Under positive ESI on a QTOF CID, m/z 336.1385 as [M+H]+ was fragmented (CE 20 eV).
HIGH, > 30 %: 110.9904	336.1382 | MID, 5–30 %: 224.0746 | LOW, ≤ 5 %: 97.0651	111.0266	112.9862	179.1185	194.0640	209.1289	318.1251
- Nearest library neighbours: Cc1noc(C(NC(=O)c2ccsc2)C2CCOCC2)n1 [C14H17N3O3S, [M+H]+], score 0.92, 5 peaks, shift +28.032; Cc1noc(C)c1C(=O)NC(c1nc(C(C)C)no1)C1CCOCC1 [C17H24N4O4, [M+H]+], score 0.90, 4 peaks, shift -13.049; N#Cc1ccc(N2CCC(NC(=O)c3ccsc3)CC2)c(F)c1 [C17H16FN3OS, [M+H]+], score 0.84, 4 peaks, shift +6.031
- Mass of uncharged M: 335.1304
- Based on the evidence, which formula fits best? C16H21N3O3S
- In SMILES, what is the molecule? CC(C)c1noc(C(NC(=O)c2ccsc2)C2CCOCC2)n1
